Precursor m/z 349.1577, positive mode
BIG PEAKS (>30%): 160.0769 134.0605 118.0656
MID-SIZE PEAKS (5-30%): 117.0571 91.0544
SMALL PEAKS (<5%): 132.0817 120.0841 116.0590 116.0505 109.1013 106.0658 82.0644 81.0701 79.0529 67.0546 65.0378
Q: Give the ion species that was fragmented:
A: [M+H]+
Q: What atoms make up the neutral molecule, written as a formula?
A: C18H24N2O3S
Q: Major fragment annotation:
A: 160.0769 C10H10NO+; 134.0605 C8H8NO+; 118.0656 C8H8N+; 117.0571 C8H7N+; 91.0544 C7H7+
Q: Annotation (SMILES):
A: CC(=O)N1CCc2cc(S(=O)(=O)NCCC3=CCCCC3)ccc21
Q: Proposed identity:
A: 1-acetyl-N-[2-(cyclohex-1-en-1-yl)ethyl]-2,3-dihydro-1H-indole-5-sulfonamide
Q: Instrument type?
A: Bruker timsTOF Pro 2
Q: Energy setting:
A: 60 eV
Q: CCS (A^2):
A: 183.8
